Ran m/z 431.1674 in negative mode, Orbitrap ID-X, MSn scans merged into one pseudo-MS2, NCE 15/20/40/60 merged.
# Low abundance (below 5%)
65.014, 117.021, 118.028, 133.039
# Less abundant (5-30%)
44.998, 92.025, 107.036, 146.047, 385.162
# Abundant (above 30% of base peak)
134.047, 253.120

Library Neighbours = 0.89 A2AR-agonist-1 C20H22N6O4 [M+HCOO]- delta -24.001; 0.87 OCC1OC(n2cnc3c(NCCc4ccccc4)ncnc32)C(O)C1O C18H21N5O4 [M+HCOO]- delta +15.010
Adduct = [M+HCOO]-
Formula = C18H22N6O4
Fragments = 385.162 C18H21N6O4-, 146.047 C6H4N5-, 134.047 C5H4N5-, 118.028 C5H2N4-, 117.021 C5HN4-
Neutral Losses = CH2O2 (formic acid from the adduct) to 385.162
Class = Nucleosides, nucleotides, and analogues > Purine nucleosides
Smiles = Nc1ccc(CCNc2ncnc3c2ncn3C2OC(CO)C(O)C2O)cc1
Name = APNEA
